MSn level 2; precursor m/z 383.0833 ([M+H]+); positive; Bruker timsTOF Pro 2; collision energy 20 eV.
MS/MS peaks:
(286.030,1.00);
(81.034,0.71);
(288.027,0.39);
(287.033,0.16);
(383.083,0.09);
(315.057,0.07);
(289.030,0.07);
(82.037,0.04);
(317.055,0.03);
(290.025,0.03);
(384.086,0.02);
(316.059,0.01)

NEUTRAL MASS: 382.0754
PRECURSOR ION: C17H20ClN2O4S+
FRAGMENTS: 315.057 C13H16ClN2O3S+; 286.030 C12H13ClNO3S+; 81.034 C5H5O+
FORMULA: C17H19ClN2O4S
RDBE: 9
GROUPS: amide, sulfonamide, benzene ring, piperidine, furan, aryl chloride
SMILES: O=C(NCc1ccco1)c1cc(S(=O)(=O)N2CCCCC2)ccc1Cl
